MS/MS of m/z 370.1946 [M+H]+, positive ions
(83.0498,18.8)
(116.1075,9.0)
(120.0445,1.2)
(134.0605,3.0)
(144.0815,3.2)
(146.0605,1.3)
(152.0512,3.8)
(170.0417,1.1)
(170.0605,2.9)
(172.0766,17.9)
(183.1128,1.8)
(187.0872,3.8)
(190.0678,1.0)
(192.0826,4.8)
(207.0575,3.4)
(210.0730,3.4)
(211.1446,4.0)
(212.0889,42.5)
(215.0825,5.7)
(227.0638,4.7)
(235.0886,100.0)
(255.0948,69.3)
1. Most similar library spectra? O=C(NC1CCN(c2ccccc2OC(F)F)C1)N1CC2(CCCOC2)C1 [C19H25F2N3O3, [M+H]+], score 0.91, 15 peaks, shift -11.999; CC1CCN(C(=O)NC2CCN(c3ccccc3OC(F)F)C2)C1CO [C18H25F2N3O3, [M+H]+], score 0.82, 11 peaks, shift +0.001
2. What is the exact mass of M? 369.1864
3. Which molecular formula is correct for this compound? C18H25F2N3O3
4. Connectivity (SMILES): CN(CC1CCOC1)C(=O)NC1CCN(c2ccccc2OC(F)F)C1
5. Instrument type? Bruker timsTOF Pro 2
6. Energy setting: 40 eV
7. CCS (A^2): 180.8
